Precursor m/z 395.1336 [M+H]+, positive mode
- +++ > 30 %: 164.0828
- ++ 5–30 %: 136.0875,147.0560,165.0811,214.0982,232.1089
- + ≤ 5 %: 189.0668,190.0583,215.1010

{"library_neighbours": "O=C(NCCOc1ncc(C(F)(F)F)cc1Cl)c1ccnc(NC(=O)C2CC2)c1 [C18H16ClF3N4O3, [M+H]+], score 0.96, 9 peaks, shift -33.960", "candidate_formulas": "C19H21F2N2O3P (+1.4 ppm), C18H17F3N4O3 (+2.7 ppm), C20H20F2O6 (+9.0 ppm); 164 CHNOPSFCl formulas within 10 ppm", "formula": "C18H17F3N4O3", "rdbe": "11", "smiles": "O=C(NCCOc1ncccc1C(F)(F)F)c1ccnc(NC(=O)C2CC2)c1", "name": "2-cyclopropaneamido-N-(2-{[3-(trifluoromethyl)pyridin-2-yl]oxy}ethyl)pyridine-4-carboxamide", "instrument": "Bruker timsTOF Pro 2", "collision_energy": "40 eV", "ccs": "192.5"}
